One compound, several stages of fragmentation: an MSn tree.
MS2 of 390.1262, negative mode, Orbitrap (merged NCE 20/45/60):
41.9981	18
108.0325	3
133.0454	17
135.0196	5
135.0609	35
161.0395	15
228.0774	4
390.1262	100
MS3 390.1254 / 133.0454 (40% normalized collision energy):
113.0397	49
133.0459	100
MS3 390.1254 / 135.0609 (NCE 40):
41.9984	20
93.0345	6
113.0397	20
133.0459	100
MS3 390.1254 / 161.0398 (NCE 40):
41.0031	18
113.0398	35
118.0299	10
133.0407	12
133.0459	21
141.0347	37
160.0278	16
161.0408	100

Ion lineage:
C22H17FN3O3-, minus C13H11N3O3 gives C9H6F-
C22H17FN3O3-, minus C13H9N3O3 gives C9H8F-
1. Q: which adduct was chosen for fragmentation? [M-H]-
2. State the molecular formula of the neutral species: C22H18FN3O3
3. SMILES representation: NC(=O)c1cccc(Oc2ccc(NC(=O)C3CC3c3ccc(F)cc3)cn2)c1
